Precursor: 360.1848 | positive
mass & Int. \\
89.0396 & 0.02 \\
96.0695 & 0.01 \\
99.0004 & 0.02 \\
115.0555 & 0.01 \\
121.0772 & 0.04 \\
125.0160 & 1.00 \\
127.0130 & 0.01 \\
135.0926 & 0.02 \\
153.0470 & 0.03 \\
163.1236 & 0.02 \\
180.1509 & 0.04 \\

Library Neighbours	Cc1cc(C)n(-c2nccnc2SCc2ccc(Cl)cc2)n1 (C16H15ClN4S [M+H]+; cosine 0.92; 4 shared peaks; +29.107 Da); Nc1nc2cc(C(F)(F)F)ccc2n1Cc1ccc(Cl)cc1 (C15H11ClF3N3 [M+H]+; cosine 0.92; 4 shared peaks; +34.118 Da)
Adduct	[M+H]+
Candidate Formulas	C13H28F2N3O4P (-2.9 ppm), C20H26ClN3O (+3.0 ppm), C13H25N7O3S (+9.9 ppm); 51 CHNOPSFCl formulas within 10 ppm
Formula	C20H26ClN3O
Fragments	180.1509 C10H18N3+, 125.0160 C7H6Cl+
Diagnostic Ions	125.0160 = chlorobenzyl
Smiles	Cn1ccnc1CC1CCCN(C(=O)C(C)(C)c2ccccc2Cl)C1
Name	2-(2-chlorophenyl)-2-methyl-1-{3-[(1-methyl-1H-imidazol-2-yl)methyl]piperidin-1-yl}propan-1-one
Instrument	Bruker timsTOF Pro 2
Collision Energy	60 eV
